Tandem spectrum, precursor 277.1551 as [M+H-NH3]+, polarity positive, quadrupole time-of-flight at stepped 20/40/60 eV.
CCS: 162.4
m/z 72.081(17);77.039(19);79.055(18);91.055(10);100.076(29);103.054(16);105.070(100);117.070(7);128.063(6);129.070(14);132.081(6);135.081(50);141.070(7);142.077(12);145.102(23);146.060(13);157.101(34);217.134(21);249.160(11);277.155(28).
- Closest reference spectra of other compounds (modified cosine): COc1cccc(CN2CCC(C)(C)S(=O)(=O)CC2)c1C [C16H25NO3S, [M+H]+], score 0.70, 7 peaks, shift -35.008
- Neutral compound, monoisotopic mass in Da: 293.1739
- What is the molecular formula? C15H23N3O3
- What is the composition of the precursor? C15H21N2O3+
- MS2 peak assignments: 217.134 C13H17N2O+; 135.081 C9H11O+; 105.070 C8H9+; 100.076 C5H10NO+; 77.039 C6H5+
- Can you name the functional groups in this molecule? amide; methoxy; urea; benzene ring
- Translate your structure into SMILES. N(CC(C)(C)C(N)=O)C(=O)NCc1cccc(COC)c1
